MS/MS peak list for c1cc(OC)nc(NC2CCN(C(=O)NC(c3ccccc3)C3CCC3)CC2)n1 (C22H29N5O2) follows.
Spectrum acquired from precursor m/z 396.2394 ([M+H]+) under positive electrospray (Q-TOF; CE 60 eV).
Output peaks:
peak_list:
  67.0549: 0.04  # C5H7+
  70.0294: 0.04  # C3H4NO+
  84.0814: 0.10  # C5H10N+
  91.0547: 1.00  # C7H7+
  109.0401: 0.10  # C5H5N2O+
  126.0666: 0.34  # C5H8N3O+
  164.0822: 0.12  # C8H10N3O+
  235.1197: 0.05  # C11H15N4O2+
Ion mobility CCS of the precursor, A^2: 192.3
